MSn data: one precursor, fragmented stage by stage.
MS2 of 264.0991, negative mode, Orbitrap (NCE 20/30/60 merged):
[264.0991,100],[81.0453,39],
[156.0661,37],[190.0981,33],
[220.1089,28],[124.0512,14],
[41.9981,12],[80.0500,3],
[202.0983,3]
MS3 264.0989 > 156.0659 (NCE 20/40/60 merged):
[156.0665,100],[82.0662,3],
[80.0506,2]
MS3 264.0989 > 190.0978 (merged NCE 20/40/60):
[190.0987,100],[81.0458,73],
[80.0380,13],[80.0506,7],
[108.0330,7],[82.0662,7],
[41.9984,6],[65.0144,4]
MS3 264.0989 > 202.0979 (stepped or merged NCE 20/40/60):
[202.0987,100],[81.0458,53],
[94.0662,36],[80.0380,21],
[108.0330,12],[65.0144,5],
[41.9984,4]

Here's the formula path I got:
C12H14N3O4- -(C5H4N2O)-> C7H10NO3-
C12H14N3O4- -(C2H2O3)-> C10H12N3O-
C12H14N3O4- -(CH2O3)-> C11H12N3O-
1. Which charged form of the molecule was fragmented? [M-H]-
2. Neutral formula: C12H15N3O4
3. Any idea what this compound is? rac-(3aR,6aR)-5-(2-methyl-1H-imidazole-4-carbonyl)-hexahydro-1H-furo[3,4-c]pyrrole-3a-carboxylic acid
4. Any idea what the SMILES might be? C1C2COCC2(C(=O)O)CN1C(=O)c1c[nH]c(C)n1
